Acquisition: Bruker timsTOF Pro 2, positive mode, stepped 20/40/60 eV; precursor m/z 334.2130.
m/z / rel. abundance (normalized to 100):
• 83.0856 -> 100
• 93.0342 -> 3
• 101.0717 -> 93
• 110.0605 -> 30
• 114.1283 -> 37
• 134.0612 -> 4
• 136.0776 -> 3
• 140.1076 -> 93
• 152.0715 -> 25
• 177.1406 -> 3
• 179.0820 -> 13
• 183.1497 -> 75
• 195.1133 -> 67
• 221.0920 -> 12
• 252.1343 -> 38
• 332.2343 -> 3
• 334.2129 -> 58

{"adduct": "[M+H]+", "formula": "C18H27N3O3", "smiles": "CC(=O)Nc1cccc(OCCNC(=O)N(C)C2CCCCC2)c1"}
